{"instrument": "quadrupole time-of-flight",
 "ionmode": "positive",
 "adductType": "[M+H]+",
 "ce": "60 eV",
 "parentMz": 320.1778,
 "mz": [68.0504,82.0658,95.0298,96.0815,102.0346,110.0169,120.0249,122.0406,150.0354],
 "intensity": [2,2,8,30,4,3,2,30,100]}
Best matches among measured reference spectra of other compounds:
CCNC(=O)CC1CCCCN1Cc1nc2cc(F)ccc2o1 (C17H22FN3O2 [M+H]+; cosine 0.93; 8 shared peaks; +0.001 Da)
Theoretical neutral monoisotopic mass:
319.1696
Write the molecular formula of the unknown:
C17H22FN3O2
Write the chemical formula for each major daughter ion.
150.0354 C8H5FNO+, 122.0406 C7H5FN+, 96.0815 C6H10N+
Canonical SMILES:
CCNC(=O)CC1CCCCN1Cc1nc2ccc(F)cc2o1
Identify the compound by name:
N-ethyl-2-{1-[(6-fluoro-1,3-benzoxazol-2-yl)methyl]piperidin-2-yl}acetamide
